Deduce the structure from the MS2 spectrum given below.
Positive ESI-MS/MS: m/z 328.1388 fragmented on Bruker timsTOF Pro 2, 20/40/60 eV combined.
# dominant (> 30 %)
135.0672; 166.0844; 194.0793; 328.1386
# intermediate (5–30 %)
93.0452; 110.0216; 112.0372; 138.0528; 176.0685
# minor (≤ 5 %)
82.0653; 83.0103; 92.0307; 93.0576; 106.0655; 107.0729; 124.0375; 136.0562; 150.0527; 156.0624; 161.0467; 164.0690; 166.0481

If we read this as [M+H]+, the neutral should be 328.1388 - 1.0073 = 327.1315 Da.
Formula: C14H16F3N5O, +2.5 ppm, RDBE 8 (one of 40 candidates at 10 ppm).
Top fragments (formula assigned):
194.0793 C8H11F3NO+, loss of C6H6N4
176.0685 C8H9F3N+, loss of C6H8N4O
166.0844 C7H11F3N+, loss of C7H6N4O
138.0528 C5H7F3N+, loss of C9H10N4O
110.0216 C3H3F3N+, loss of C11H14N4O
Observed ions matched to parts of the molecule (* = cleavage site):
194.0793 *C(=O)C1CCN(CC(F)(F)F)CC1
166.0844 *C1CCN(CC(F)(F)F)CC1
In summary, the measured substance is O=C(Nc1nnc2ccccn12)C1CCN(CC(F)(F)F)CC1, of composition C14H16F3N5O.
